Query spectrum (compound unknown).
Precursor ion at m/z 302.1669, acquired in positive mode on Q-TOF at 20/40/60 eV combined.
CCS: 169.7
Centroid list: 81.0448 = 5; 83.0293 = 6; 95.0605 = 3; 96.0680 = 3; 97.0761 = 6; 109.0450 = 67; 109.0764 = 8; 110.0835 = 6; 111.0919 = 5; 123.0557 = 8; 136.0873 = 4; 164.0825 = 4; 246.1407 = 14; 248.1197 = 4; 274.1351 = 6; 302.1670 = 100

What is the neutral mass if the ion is [M+H]+? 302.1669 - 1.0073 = 301.1596 Da.
Formula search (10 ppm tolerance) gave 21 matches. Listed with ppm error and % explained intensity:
C14H21F2N3O2 -1.9 ppm, 88%
C17H20FN3O +1.9 ppm, 100%
C16H25ClFNO -4.1 ppm, 59%
C10H17F2N9 +7.1 ppm, 92%
C14H24FN3OS -9.3 ppm, 84%
C10H17F2N9 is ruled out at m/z 164.0825, a fragment that C17H20FN3O explains as C8H10N3O+.
best_formula=C17H20FN3O ppm_error=+1.9 rdbe=9
Subformula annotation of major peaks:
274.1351 C15H17FN3O+, loss of ethylene (C2H4)
248.1197 C13H15FN3O+, loss of C4H6
246.1407 C14H17FN3+, loss of C3H4O
164.0825 C8H10N3O+, loss of C9H11F
136.0873 C7H10N3+, loss of C10H11FO
123.0557 C6H7N2O+, loss of C11H14FN
109.0450 C7H6F+, loss of C10H15N3O; fluorobenzyl
97.0761 C5H9N2+, loss of C12H12FNO
81.0448 C4H5N2+, loss of C13H16FNO
Fragment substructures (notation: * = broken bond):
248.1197 *N(Cc1ccccc1F)C(=O)c1cc(C)nn1C
123.0557 *C(=O)c1cc(C)nn1C
109.0450 *Cc1ccccc1F
97.0761 *c1cc(C)nn1C
Pretty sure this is Cc1cc(C(=O)N(Cc2ccccc2F)C2CCC2)n(C)n1 - formula checks out as C17H20FN3O.
